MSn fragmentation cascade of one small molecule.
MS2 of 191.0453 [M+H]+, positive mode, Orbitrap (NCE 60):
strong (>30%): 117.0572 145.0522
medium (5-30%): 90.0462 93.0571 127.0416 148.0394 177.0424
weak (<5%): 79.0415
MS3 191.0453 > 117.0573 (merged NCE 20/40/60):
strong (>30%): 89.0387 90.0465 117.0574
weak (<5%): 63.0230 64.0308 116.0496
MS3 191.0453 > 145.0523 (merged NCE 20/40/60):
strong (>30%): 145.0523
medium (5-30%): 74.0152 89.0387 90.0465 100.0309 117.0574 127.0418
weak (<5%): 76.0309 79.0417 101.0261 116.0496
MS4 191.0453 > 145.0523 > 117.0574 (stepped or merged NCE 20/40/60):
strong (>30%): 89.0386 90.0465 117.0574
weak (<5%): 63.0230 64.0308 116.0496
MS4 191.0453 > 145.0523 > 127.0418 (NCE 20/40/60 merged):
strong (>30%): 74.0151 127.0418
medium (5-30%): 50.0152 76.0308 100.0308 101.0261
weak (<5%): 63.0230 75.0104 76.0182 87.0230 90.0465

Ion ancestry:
C9H7N2O3+ -(CNO3)-> C8H7N+
C9H7N2O3+ -(NO2)-> C9H7NO+ -(CO)-> C8H7N+
C9H7N2O3+ -(NO2)-> C9H7NO+ -(H2O)-> C9H5N+
Formula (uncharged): C9H6N2O3
Which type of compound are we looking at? Quinolines and derivatives / Nitroquinolines and derivatives
Elucidated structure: O=[N+]([O-])c1ccc(O)c2ncccc12
Assigned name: Nitroxoline
